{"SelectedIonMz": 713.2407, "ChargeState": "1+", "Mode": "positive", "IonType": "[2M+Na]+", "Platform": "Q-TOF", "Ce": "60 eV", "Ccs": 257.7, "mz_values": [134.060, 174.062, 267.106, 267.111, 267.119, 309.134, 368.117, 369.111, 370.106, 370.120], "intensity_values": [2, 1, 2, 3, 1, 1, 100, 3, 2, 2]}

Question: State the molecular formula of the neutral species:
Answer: C16H19N5O2S
Question: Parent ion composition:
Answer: C32H38N10NaO4S2+
Question: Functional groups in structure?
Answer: amide; tertiary amine; benzene ring; piperidine
Question: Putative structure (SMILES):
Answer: NC(=O)C(c1ccccc1)N1CCCC(C(=O)Nc2nncs2)C1
